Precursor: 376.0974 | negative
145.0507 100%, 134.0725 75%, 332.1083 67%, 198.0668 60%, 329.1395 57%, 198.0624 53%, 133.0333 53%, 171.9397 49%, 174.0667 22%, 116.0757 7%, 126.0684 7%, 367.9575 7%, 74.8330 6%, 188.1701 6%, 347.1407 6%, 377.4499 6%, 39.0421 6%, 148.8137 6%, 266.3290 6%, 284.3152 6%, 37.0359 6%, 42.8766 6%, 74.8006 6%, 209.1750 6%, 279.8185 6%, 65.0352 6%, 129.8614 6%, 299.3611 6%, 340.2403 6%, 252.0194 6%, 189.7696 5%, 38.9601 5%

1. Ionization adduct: [M-H]-
2. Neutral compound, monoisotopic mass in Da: 377.1045
3. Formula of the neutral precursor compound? C17H19N3O5S
4. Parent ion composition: C17H18N3O5S-
5. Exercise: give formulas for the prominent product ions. 332.1083 C16H18N3O3S-; 198.0668 C11H8N3O-; 133.0333 C5H9O2S-
6. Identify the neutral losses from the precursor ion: CO2 (carbon dioxide) to 332.1083
7. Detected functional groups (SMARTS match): carboxylic acid; amide; sulfone; benzene ring; pyrazole
8. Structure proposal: CS(=O)(=O)C1(C(=O)NCc2cccc(-n3ccc(C(=O)O)n3)c2)CCC1
9. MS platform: Bruker timsTOF Pro 2
10. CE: stepped 20/40/60 eV
11. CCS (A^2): 195.0
